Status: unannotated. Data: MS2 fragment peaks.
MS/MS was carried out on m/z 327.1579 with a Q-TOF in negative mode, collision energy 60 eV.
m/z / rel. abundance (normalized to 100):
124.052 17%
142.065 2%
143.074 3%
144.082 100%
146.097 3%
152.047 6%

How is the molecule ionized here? [M-H]-
Neutral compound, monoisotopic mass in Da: 328.1648
Which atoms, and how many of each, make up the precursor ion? C16H19N6O2-
Key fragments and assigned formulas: 144.082 C10H10N-; 143.074 C10H9N-
Composition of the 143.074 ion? C10H9N-
Precursor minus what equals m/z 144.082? C6H9N5O2
Composition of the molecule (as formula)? C16H20N6O2
Ring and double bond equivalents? 10
Functional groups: amide; benzene ring
SMILES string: Cc1cc2c(cc1C)N(C(=O)C(C)NC(=O)Cn1cnnn1)CC2
